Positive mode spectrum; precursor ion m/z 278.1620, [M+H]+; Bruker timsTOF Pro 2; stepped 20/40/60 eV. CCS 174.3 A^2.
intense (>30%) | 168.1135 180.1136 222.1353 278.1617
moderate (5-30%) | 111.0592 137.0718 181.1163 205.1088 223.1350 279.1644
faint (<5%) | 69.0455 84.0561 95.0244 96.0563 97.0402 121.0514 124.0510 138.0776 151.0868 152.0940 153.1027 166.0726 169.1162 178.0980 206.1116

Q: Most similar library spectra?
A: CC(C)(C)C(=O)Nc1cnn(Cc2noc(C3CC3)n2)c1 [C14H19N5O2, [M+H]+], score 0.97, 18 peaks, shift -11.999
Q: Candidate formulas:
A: C13H19N5O2 (+3.1 ppm), C8H20ClN9 (+6.1 ppm), C8H19F4N5O (+7.8 ppm); 9 CHNOPSFCl formulas within 10 ppm
Q: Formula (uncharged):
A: C13H19N5O2
Q: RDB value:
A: 7
Q: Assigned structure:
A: CC(C)(C)C(=O)Nc1cnn(Cc2noc(CC)n2)c1
